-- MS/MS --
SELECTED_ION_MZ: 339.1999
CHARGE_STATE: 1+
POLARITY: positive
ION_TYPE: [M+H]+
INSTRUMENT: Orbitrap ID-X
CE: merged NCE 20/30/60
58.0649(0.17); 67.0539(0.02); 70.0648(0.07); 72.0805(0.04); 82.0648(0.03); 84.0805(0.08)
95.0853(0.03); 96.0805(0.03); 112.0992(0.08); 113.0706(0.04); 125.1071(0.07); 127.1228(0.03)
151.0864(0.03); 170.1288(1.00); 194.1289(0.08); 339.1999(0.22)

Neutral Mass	338.1930
Precursor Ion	C14H26F3N4O2+
Fragments	194.1289 C10H16N3O+, 170.1288 C8H16N3O+, 112.0992 C6H12N2+, 84.0805 C5H10N+, 58.0649 C3H8N+
Formula	C14H25F3N4O2
Rdbe	3
Smiles	CN1CCN(C)C(CNC(=O)N2CCC(O)(C(F)(F)F)CC2)C1
